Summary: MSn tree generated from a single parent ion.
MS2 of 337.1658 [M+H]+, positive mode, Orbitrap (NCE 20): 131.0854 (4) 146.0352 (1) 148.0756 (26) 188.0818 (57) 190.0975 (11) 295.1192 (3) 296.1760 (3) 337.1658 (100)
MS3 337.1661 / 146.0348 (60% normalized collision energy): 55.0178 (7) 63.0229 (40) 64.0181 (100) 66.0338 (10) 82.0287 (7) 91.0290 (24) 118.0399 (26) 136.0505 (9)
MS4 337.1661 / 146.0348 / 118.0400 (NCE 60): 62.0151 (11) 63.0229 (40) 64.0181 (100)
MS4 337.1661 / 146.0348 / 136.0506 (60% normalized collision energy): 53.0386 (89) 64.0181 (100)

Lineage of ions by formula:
C19H21N4O2+, minus C12H17NO gives C7H4N3O+, minus CO gives C6H4N3+
- Neutral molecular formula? C19H20N4O2
- Resolved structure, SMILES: CC(C)n1ncc2cc(C(=O)N3CCc4ccc(O)cc4C3)cnc21
